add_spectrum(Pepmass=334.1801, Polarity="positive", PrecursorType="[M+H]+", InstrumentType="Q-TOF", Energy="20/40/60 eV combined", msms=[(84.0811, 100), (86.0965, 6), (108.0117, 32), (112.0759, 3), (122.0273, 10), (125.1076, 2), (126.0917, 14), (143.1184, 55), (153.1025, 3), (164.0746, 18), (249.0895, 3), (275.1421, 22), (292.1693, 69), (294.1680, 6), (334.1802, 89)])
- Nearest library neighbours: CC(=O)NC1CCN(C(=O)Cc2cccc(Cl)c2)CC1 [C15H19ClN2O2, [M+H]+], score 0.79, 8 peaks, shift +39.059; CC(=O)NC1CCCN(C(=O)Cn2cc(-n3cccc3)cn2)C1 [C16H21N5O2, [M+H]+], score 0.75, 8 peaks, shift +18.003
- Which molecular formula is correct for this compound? C14H27N3O4S
- From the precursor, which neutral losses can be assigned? C2H2O (ketene) to 292.1693
- Deduced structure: C(=O)(C(CC(C)C)NS(C)(=O)=O)N1CCCC(NC(C)=O)C1
- What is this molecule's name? N-[1-(2-methanesulfonamido-4-methylpentanoyl)piperidin-3-yl]acetamide
